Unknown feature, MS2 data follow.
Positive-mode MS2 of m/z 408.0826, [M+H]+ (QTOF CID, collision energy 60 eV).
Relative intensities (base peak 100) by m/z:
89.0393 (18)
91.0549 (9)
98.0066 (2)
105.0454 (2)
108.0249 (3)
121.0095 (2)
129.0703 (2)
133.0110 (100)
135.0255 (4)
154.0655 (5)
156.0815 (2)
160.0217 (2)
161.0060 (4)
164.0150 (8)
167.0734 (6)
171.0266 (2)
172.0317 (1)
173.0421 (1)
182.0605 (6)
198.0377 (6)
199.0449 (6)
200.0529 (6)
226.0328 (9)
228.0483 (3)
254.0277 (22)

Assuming [M+H]+, subtracting the adduct gives 408.0826 - 1.0073 = 407.0753 Da for the neutral.
Accurate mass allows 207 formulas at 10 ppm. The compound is C21H14FN3O3S (+3.3 ppm, 16 rings plus double bonds).
Explaining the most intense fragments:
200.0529 C12H10NS+, loss of C9H5FN2O3
199.0449 C12H9NS+, loss of C9H6FN2O3
198.0377 C12H8NS+, loss of C9H7FN2O3
164.0150 C8H3FNO2+, loss of C13H12N2OS
108.0249 C6H3FN+, loss of C15H12N2O3S
Putative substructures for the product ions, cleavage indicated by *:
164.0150 *C(=O)Nc1ccc(F)c(C(*)=O)c1
108.0249 *Nc1ccc(F)c(*)c1
Solution: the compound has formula C21H14FN3O3S and SMILES NC(=O)c1cc(NC(=O)c2sc(-c3ccco3)nc2-c2ccccc2)ccc1F.
